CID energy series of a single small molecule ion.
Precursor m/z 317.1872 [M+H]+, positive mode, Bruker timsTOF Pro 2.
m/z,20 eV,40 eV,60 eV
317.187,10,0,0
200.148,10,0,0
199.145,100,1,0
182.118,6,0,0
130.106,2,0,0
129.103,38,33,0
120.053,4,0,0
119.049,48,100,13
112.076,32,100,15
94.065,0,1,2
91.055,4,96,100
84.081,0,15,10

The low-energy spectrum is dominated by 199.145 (C10H19N2O2+), the high-energy spectrum by 91.055 (C7H7+).
- Top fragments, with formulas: 199.145 C10H19N2O2+, 129.103 C6H13N2O+, 119.049 C8H7O+, 112.076 C6H10NO+, 91.055 C7H7+, 84.081 C5H10N+
- Predicted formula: C18H24N2O3
- Assigned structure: CC(C)C(=O)N1CCC(C(=O)NC2COc3ccccc32)CC1
